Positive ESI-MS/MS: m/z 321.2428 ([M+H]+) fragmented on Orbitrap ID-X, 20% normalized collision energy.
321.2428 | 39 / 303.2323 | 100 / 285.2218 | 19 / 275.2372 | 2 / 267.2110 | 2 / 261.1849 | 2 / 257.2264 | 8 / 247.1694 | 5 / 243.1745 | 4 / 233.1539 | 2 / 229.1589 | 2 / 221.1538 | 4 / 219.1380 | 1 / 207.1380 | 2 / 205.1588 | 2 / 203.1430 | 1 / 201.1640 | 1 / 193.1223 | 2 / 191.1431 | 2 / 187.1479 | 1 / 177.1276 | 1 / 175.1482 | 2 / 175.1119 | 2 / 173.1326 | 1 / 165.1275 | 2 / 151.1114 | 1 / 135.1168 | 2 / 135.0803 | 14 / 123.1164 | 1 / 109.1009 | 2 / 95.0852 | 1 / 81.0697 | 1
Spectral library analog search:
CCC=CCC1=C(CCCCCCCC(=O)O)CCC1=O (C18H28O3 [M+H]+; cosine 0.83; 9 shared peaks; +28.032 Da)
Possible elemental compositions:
C13H32N6OS (-1.0 ppm), C20H32O3 (+1.2 ppm), C15H33ClN4O (+3.9 ppm); 6 CHNOPSFCl formulas within 5 ppm
Predicted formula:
C20H32O3
Assign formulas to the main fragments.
303.2323 C20H31O2+; 285.2218 C20H29O+; 257.2264 C19H29+; 247.1694 C16H23O2+; 135.0803 C9H11O+
Ontology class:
Diterpenoids
Functional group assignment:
carboxylic acid; ketone
Translate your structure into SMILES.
C1(C)CCC2(C)C(C)=CC(=O)CC2C1(C)CCC(C)CC(=O)O
What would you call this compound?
DITERPENE DERIV 329
Usual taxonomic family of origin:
Asteraceae
